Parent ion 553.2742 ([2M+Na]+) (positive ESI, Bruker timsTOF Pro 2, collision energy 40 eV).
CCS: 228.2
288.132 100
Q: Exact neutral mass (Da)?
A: 265.1426
Q: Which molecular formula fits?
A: C13H19N3O3
